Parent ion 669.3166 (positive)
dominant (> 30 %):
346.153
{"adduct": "[2M+Na]+", "formula": "C19H21N3O2", "fragments": "346.153 C19H21N3NaO2+", "instrument": "Bruker timsTOF Pro 2", "collision_energy": "40 eV", "ccs": "255.7"}
